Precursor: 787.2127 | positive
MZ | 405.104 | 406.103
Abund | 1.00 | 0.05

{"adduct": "[2M+Na]+", "neutral_mass": "382.1133", "formula": "C16H22N4O3S2", "instrument": "Bruker timsTOF Pro 2", "collision_energy": "40 eV", "ccs": "270.7"}
